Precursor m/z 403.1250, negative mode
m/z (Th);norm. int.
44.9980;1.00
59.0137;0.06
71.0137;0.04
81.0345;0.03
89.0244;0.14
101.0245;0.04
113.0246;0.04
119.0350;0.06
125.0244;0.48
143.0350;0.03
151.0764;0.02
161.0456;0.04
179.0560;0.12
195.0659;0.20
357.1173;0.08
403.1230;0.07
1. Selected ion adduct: [M+HCOO]-
2. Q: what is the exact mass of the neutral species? 358.1264
3. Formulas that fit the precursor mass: C16H22O9 (+1.2 ppm), C13H14F4N8 (-2.7 ppm), C7H19ClF4N8O2 (+3.4 ppm); 44 CHNOPSFCl formulas within 5 ppm
4. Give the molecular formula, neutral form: C16H22O9
5. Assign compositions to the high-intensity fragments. 195.0659 C10H11O4-, 125.0244 C6H5O3-, 44.9980 CHO2-
6. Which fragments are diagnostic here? 113.0246 = hexuronic-acid or hexose ring fragment, 59.0137 = acetate or sugar cross-ring ion
7. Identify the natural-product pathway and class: Terpenoids; Monoterpenoids; Secoiridoid monoterpenoids
8. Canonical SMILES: C=CC1C(OC2OC(CO)C(O)C(O)C2O)OC=C2C(=O)OCCC21
9. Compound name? Sweroside
10. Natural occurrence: Swertia japonica, Lonicera japonica, Gentiana lutea and others
11. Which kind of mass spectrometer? Orbitrap ID-X
12. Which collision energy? NCE 20%
